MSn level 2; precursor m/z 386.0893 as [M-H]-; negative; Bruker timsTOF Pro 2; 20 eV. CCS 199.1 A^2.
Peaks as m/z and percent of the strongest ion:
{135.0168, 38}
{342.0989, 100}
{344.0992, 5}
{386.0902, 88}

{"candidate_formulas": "C17H17ClF3N3O2 (+1.1 ppm), C15H22ClF3NO3P (-3.1 ppm), C14H24Cl2FN3O2S (+4.0 ppm), C14H17F4NO7 (+6.4 ppm), C16H25Cl2F2NOS (-9.4 ppm); 148 CHNOPSFCl formulas within 10 ppm", "formula": "C17H17ClF3N3O2", "groups": "carboxylic acid; tertiary amine; benzene ring; piperidine; pyrazole; trifluoromethyl; aryl chloride", "smiles": "O=C(O)c1ccc(CN2CCC(n3ccc(C(F)(F)F)n3)CC2)cc1Cl"}
